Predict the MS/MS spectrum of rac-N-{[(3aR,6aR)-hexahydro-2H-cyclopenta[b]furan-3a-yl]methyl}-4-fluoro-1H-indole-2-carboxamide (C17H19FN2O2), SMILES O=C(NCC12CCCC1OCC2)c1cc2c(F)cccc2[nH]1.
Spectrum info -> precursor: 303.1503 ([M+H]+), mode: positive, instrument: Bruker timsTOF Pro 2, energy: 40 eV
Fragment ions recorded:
79.0553 3
91.0549 2
107.0301 6
107.0864 3
134.0409 14 C8H5FN+
136.0569 4 C8H7FN+
148.0566 14
162.0355 100 C9H5FNO+
Collision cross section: 172.0
